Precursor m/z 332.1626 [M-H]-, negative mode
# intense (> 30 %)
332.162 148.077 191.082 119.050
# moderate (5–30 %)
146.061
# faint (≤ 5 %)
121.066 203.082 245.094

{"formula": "C17H23N3O4", "rdbe": "8", "smiles": "C1CN(C(=O)CCNC(=O)N2CCc3ccc(O)cc3C2)CCO1", "name": "7-hydroxy-N-[3-(morpholin-4-yl)-3-oxopropyl]-1,2,3,4-tetrahydroisoquinoline-2-carboxamide", "instrument": "Bruker timsTOF Pro 2", "collision_energy": "stepped 20/40/60 eV", "ccs": "183.6"}
